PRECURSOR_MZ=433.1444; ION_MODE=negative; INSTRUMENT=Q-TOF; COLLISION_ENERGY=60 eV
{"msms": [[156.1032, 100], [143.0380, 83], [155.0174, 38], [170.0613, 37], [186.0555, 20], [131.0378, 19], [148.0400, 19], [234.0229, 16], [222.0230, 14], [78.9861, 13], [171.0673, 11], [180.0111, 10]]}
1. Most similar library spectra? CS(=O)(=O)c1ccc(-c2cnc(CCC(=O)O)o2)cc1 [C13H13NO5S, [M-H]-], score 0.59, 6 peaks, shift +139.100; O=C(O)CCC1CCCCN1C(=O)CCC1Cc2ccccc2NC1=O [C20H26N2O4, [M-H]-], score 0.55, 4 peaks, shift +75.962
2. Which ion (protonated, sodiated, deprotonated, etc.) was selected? [M-H]-
3. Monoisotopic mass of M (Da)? 434.1512
4. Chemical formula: C21H26N2O6S
5. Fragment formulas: 234.0229 C11H8NO3S-, 222.0230 C10H8NO3S-, 186.0555 C11H8NO2-, 170.0613 C11H8NO-, 156.1032 C8H14NO2-, 155.0174 C7H7O2S-, 148.0400 C8H6NO2-, 78.9861 CH3O2S-
6. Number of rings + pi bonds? 10
7. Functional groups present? carboxylic acid, amide, sulfone, benzene ring, piperidine
8. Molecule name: 3-(1-{3-[5-(4-methanesulfonylphenyl)-1,3-oxazol-2-yl]propanoyl}piperidin-3-yl)propanoic acid
9. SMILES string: CS(=O)(=O)c1ccc(-c2cnc(CCC(=O)N3CCCC(CCC(=O)O)C3)o2)cc1
